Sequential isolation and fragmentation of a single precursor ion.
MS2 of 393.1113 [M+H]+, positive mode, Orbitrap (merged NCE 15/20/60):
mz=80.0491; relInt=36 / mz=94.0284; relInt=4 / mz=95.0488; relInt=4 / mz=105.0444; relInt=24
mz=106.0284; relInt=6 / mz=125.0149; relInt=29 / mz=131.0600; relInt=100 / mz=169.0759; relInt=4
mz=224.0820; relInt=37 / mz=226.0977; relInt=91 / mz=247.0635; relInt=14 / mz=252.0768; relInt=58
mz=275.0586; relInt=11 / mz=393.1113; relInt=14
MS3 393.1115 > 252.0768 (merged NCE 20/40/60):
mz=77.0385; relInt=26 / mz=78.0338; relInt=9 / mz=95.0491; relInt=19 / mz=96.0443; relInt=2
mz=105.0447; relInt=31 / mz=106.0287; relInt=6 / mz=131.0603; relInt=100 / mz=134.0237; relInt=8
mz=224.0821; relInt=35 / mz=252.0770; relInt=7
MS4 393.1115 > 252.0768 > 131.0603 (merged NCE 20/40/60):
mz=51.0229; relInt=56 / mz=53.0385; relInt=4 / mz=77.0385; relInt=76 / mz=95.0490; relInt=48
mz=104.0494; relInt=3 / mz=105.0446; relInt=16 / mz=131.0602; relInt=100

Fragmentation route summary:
C21H18ClN4O2+ -(C7H8ClN)-> C14H10N3O2+ -(C6H3NO2)-> C8H7N2+
Q: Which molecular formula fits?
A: C21H17ClN4O2
Q: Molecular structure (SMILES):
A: c1cc(C(=O)NCc2cccc(Cl)c2)n(Cc2nc(-c3ccccc3)no2)c1
